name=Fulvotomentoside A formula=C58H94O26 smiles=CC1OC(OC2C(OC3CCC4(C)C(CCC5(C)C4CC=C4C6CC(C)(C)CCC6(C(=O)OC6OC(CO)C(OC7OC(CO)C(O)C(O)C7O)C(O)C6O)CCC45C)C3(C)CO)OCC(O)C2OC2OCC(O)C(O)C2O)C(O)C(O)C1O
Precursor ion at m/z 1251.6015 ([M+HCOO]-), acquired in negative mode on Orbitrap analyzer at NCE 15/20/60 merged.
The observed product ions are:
59.0134[36] C2H3O2- | 71.0134[100] C3H3O2- | 73.0291[22] C3H5O2- | 81.0343[8] C5H5O- | 85.0290[50] C4H5O2- | 87.0084[14] C3H3O3- | 89.0240[57] C3H5O3- | 99.0448[8] C5H7O2- | 101.0240[39] C4H5O3- | 109.0292[9] C6H5O2- | 113.0240[12] C5H5O3- | 115.0396[8] C5H7O3- | 127.0397[19] C6H7O3- | 131.0344[28] C5H7O4- | 423.3261[38] | 439.3213[8] | 471.3475[98] | 585.3808[20] | 603.3905[17] | 881.4892[12] C46H73O16-
